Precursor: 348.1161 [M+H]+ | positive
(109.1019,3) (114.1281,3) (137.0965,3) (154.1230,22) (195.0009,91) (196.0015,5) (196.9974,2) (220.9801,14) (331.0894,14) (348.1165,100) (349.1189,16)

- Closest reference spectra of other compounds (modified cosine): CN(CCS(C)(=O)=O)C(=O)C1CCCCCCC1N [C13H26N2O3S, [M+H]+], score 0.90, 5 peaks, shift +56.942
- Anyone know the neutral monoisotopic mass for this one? 347.1086
- What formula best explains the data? C12H21N5O3S2
- Which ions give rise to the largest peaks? 331.0894 C12H19N4O3S2+, 220.9801 C4H5N4O3S2+, 154.1230 C9H16NO+, 114.1281 C7H16N+, 109.1019 C8H13+
- Elucidated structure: CS(=O)(=O)Nc1nnc(NC(=O)C2CCCCCCC2N)s1
- Instrument: Bruker timsTOF Pro 2
- Energy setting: 20 eV
- Collision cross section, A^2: 186.8
